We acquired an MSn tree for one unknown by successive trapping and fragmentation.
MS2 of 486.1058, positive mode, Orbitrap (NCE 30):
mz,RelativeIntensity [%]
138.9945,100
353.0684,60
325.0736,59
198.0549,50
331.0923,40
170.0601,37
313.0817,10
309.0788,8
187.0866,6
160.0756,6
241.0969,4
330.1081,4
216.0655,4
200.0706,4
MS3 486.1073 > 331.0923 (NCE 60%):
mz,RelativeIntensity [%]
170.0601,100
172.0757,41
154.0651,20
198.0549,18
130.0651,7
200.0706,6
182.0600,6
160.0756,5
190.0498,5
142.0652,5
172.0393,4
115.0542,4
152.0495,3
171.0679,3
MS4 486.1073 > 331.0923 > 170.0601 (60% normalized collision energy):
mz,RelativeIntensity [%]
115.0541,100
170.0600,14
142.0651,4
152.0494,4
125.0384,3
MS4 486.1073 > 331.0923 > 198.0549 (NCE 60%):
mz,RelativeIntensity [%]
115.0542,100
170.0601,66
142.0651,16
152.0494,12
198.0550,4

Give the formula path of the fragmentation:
C23H21ClN3O7+ -(C7H6ClNO)-> C16H15N2O6+ -(C5H7NO5)-> C11H8NO+
C23H21ClN3O7+ -(C7H6ClNO)-> C16H15N2O6+ -(C4H7NO4)-> C12H8NO2+
Which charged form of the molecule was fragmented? [M+H]+. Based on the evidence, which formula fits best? C23H20ClN3O7. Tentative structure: N(C(=O)C(Cc1cc(=O)[nH]c2ccccc12)NC(=O)c1ccc(Cl)cc1)C(CC(=O)O)C(=O)O.
